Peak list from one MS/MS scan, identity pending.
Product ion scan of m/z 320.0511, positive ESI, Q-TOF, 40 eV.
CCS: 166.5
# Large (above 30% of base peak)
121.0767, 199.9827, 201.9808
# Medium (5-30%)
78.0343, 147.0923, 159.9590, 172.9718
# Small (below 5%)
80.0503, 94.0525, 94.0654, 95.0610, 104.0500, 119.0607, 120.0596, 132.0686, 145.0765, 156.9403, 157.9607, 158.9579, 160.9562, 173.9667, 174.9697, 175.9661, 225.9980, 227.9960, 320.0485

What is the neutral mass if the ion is [M+H]+? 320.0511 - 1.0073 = 319.0438 Da.
The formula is C13H14BrN5 (+1.8 ppm, RDBE 9).
Explaining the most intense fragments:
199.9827 C6H7BrN3+, loss of C7H8N2
147.0923 C9H11N2+, loss of C4H4BrN3
121.0767 C7H9N2+, loss of C6H6BrN3
119.0607 C7H7N2+, loss of C6H8BrN3
78.0343 C5H4N+, loss of C8H11BrN4
Bond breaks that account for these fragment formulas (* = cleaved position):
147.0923 *CCN(CC*)c1ccccn1
78.0343 *c1ccccn1
Candidate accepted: Brc1cnc(N2CCN(c3ccccn3)CC2)nc1, C13H14BrN5.
